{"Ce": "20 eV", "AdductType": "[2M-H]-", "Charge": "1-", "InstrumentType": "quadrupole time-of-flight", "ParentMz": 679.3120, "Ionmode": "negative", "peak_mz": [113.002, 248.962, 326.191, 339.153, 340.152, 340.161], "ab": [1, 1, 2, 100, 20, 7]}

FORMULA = C20H21FN2O2
